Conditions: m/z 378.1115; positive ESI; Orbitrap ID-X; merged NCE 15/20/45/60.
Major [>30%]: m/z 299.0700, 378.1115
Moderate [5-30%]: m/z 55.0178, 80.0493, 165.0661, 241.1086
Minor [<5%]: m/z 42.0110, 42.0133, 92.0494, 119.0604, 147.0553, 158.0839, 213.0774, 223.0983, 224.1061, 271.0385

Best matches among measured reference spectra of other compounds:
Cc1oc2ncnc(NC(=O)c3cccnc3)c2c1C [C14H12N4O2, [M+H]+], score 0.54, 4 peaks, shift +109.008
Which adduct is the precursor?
[M+H]+
Formulas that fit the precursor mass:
C20H16ClN5O (-0.3 ppm), C10H22ClF2N7S2 (+2.0 ppm), C9H19Cl2F2N9O (-4.1 ppm); 60 CHNOPSFCl formulas within 5 ppm
What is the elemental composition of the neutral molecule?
C20H16ClN5O
Main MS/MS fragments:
299.0700 C15H12ClN4O+; 241.1086 C13H13N4O+; 80.0493 C5H6N+
Assigned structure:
O=C1CCCC2=C1C(c1ccccc1Cl)N1NC(c3ccncc3)=NC1=N2
